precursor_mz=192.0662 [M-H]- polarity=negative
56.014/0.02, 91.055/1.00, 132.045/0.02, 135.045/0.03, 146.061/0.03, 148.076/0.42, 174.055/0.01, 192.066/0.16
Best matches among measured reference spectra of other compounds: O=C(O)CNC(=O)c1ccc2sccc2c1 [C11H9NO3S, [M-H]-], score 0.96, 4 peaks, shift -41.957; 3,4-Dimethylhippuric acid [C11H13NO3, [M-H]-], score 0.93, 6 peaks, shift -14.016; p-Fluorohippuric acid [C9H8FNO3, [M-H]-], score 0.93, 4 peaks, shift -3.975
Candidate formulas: C8H13F2NS (-1.0 ppm), C10H11NO3 (-2.2 ppm), C5H12ClN5O (+2.3 ppm)
Neutral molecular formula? C10H11NO3
Assign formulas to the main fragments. 148.076 C9H10NO-; 146.061 C9H8NO-; 91.055 C7H7-
Chemical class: Benzenoids > Benzene and substituted derivatives > Benzoic acids and derivatives
Name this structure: 2-Methylhippuric acid
Candidate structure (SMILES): C(=O)(NCC(=O)O)c1ccccc1C
MS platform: Orbitrap ID-X
Energy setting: 30% (normalized)
